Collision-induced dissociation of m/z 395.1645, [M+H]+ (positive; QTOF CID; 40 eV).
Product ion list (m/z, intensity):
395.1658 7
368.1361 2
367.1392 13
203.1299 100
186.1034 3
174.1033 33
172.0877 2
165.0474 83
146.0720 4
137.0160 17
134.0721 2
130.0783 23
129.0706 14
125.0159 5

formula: C22H23ClN4O
groups: amide; benzene ring; pyridine; piperidine; aryl chloride
smiles: O=C(N1CCCC(c2nnc3ccccn23)C1)C1(c2cccc(Cl)c2)CCC1
